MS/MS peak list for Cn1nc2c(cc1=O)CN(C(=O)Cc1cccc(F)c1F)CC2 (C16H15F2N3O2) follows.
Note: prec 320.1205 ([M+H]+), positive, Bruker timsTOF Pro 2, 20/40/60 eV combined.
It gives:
abundant [>30%] at m/z 127.036 [C7H5F2+] 320.122 [C16H16F2N3O2+].
less abundant [5-30%] at m/z 80.050 [C5H6N+] 107.061 [C6H7N2+] 137.071 [C7H9N2O+] 138.080 149.071 [C8H9N2O+] 164.082 [C8H10N3O+] 165.089 166.097 [C8H12N3O+].
low abundance [<5%] at m/z 135.055 [C7H7N2O+].
CCS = 164.5
